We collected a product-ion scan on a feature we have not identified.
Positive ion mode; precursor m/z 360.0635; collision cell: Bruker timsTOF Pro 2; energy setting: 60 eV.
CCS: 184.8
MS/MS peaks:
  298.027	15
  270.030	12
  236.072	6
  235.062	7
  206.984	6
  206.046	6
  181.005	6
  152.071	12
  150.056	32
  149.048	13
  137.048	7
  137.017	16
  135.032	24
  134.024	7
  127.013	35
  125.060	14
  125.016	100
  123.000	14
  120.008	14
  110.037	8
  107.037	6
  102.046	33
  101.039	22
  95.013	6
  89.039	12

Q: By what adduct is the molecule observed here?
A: [M+H-CH3OH]+
Q: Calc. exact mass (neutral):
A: 391.0823
Q: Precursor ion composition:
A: C18H15ClNO5+
Q: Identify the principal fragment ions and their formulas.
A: 150.056 C8H8NO2+; 137.017 C8H6Cl+; 125.016 C7H6Cl+; 102.046 C8H6+; 101.039 C8H5+
Q: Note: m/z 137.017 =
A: C8H6Cl+
Q: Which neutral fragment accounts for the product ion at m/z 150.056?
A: C10H7ClO3
Q: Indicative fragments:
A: 125.016 = chlorobenzyl
Q: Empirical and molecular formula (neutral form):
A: C19H18ClNO6
Q: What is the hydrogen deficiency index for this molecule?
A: 11
Q: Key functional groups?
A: ester; amide; methoxy; benzene ring; aryl chloride
Q: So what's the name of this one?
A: methyl 2-(5-chloro-2,3-dihydro-1-benzofuran-2-amido)-4,5-dimethoxybenzoate
Q: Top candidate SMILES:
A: COC(=O)c1cc(OC)c(OC)cc1NC(=O)C1Cc2cc(Cl)ccc2O1
